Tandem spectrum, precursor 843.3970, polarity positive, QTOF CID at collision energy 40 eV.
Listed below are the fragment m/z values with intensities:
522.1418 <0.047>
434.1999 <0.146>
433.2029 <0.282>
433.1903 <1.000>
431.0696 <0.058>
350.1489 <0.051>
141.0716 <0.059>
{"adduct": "[2M+Na]+", "neutral_mass": "410.2031", "formula": "C22H24F2N6", "rdbe": "13", "smiles": "Fc1ccc(C(c2ccc(F)cc2)N2CCN(Cc3nnnn3C3CC3)CC2)cc1", "name": "1-[bis(4-fluorophenyl)methyl]-4-[(1-cyclopropyl-1H-1,2,3,4-tetrazol-5-yl)methyl]piperazine"}
